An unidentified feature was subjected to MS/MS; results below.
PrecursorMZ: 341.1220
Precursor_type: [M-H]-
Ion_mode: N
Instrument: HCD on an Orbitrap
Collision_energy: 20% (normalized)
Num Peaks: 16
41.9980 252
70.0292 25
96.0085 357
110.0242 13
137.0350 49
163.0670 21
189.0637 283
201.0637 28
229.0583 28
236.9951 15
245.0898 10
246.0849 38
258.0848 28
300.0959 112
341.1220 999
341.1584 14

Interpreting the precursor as [M-H]- gives M = 341.1220 + 1.0073, i.e. 342.1293 Da.
The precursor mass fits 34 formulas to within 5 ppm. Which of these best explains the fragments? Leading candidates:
C12H18N6O6 +1.4 ppm, 88%
C10H20F2N6O3S +2.1 ppm, 88%
C13H14N10O2 -2.5 ppm, 97%
C15H17F3N4O2 -3.2 ppm, 99%
C10H23N4O7P -3.4 ppm, 93%
Peak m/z 163.0670 is consistent with C9H8FN2-, a subformula of C15H17F3N4O2 but not of C13H14N10O2.
best_formula=C15H17F3N4O2 ppm_error=-3.2 rdbe=8
Assign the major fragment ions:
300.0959 C13H13F3N3O2-, loss of acetonitrile (C2H3N)
189.0637 C8H8F3N2-, loss of C7H8N2O2
137.0350 C6H5N2O2-, loss of C9H11F3N2
41.9980 CNO-, loss of C14H16F3N3O; cyanate
Suggested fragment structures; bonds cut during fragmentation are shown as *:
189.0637 *n1nc(C(F)(F)F)c2c1CCCC2
137.0350 *C(=O)NCc1cc(C)no1
So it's C1CCc2c(c(C(F)(F)F)nn2CC(=O)NCc2cc(C)no2)C1, which fits C15H17F3N4O2.
